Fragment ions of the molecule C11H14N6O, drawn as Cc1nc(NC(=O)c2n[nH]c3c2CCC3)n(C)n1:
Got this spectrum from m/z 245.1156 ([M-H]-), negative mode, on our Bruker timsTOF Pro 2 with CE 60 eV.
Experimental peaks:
        m/z  norm. int.
-----------------------
     96.044         100
    105.046          22
    107.061          60
    111.068          23
    132.057           2
